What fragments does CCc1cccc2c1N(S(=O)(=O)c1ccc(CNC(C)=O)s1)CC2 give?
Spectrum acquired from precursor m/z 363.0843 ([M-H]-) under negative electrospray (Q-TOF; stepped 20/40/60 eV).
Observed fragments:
strong (>30%): 144.0817 146.0979 210.0600 217.9947 218.9951
medium (5-30%): 81.9875 111.0137 152.0176 153.0223 292.0449 363.0844
